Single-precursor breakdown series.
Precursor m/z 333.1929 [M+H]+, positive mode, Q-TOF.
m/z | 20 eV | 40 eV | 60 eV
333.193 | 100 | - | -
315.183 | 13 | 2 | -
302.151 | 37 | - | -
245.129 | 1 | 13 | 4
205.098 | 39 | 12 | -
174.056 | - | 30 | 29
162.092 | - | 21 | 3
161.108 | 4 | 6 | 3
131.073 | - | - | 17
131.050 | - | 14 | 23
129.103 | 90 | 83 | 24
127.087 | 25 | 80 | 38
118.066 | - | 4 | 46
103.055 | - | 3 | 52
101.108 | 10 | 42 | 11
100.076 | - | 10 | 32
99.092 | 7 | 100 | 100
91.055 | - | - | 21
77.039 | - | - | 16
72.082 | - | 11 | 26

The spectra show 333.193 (C17H25N4O3+) as the strongest signal at low energy, with 99.092 (C5H11N2+) taking its place at high energy.
1. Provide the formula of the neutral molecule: C17H24N4O3
2. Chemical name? 3,4-dimethyl-N-{2-[3-(methylcarbamoyl)phenyl]ethyl}-5-oxopiperazine-1-carboxamide
3. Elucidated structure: N1(C(=O)NCCc2cccc(C(=O)NC)c2)CC(=O)N(C)C(C)C1
